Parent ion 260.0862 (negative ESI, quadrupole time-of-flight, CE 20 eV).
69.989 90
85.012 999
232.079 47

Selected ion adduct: [M-H]-. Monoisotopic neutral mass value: 261.0936. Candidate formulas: C13H15N3OS (-0.4 ppm), C7H14F3N3O4 (-0.6 ppm), C9H18ClF2NO3 (-3.3 ppm), C8H10F3N7 (-5.8 ppm); 22 CHNOPSFCl formulas within 10 ppm. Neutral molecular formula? C13H15N3OS. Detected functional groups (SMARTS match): amide; benzene ring. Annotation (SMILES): CCc1nnsc1C(=O)Nc1ccc(C)cc1C. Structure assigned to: N-(2,4-dimethylphenyl)-4-ethyl-1,2,3-thiadiazole-5-carboxamide.
